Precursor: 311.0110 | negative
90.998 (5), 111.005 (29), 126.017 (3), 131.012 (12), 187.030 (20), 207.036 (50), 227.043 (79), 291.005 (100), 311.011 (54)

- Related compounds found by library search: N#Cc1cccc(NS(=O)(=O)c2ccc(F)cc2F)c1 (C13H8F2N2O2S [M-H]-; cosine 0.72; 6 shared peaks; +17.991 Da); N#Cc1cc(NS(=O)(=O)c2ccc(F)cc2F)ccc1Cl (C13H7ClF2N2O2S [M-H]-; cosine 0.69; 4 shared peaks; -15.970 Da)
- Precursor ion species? [M-H]-
- Elemental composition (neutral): C13H7F3N2O2S
- Best-matching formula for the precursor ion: C13H6F3N2O2S-
- Top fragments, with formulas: 291.005 C13H5F2N2O2S-; 131.012 C6H2F3-; 111.005 C6HF2-; 90.998 C6F-
- Functional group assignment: aniline nitrogen; nitrile; sulfonamide; benzene ring; aryl fluoride
- Write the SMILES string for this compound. N#Cc1cccc(NS(=O)(=O)c2c(F)cc(F)cc2F)c1
- Instrument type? Bruker timsTOF Pro 2
- Which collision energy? stepped 20/40/60 eV
- CCS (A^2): 158.7
